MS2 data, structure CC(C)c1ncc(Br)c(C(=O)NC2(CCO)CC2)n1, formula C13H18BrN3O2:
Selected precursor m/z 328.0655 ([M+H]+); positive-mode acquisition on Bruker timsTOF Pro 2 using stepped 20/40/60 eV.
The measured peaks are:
328.066 (14)  310.055 (91)  298.056 (9)  292.046 (9)  282.060 (54)  270.061 (25)  244.007 (9)  229.034 (11)  226.981 (5)  225.998 (20)  215.019 (6)  202.134 (8)  201.003 (5)  198.987 (69)  156.940 (100)  129.929 (68)  85.066 (5)  84.082 (86)
Collision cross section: 167.4
